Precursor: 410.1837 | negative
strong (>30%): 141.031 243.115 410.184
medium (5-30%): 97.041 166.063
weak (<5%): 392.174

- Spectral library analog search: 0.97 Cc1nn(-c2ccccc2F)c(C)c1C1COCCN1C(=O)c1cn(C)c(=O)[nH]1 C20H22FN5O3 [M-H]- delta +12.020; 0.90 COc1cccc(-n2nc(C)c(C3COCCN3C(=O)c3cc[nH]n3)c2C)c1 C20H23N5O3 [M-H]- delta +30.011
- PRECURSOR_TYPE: [M-H]-
- Formula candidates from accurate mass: C21H25N5O4 (+0.8 ppm), C16H31F2N5OS2 (-6.9 ppm), C12H28F3N5O7 (-7.6 ppm); 90 CHNOPSFCl formulas within 10 ppm
- Formula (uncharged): C21H25N5O4
- Structural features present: amide; methoxy; benzene ring; morpholine; imidazole; pyrazole
- Which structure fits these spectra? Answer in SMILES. n1(C)cc(C(=O)N2CCOCC2c2c(C)nn(-c3cccc(OC)c3)c2C)[nH]c1=O
- MS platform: Bruker timsTOF Pro 2
- Energy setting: 20 eV
- Collision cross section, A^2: 193.6
